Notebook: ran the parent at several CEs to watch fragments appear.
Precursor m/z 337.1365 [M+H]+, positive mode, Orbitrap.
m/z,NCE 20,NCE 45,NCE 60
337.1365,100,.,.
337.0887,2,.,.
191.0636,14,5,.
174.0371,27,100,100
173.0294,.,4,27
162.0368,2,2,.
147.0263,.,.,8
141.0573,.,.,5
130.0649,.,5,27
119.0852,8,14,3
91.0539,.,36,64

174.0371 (C10H8NS+) becomes the base peak at high energy, while 337.1365 (C20H21N2OS+) holds that role at low energy.
FRAGMENTS: 191.0636 C10H11N2S+; 174.0371 C10H8NS+; 173.0294 C10H7NS+; 130.0649 C9H8N+; 119.0852 C9H11+; 91.0539 C7H7+
FORMULA: C20H20N2OS
SMILES: C(NC(=O)C(CC)c1ccccc1)c1cccnc1-c1ccsc1
